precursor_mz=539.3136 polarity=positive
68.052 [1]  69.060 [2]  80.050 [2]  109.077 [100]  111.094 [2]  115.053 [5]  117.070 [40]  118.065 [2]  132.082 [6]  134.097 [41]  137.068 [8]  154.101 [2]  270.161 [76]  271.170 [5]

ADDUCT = [2M+H]+
FORMULA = C16H19N3O
FRAGMENTS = 270.161 C16H20N3O+; 134.097 C9H12N+; 109.077 C6H9N2+
SMILES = Cc1n[nH]c(C)c1CC(=O)N1Cc2ccccc2C1C
INSTRUMENT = Bruker timsTOF Pro 2
COLLISION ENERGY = 60 eV
CCS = 246.9
